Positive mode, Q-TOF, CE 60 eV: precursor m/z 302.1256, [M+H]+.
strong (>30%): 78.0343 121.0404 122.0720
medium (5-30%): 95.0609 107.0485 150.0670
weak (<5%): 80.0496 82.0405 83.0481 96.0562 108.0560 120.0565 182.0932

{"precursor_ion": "C14H16N5O3+", "formula": "C14H15N5O3", "smiles": "COC(=O)C1CCc2nnc(C(=O)Nc3ccccn3)n2C1", "name": "methyl 3-[(pyridin-2-yl)carbamoyl]-5H,6H,7H,8H-[1,2,4]triazolo[4,3-a]pyridine-6-carboxylate"}
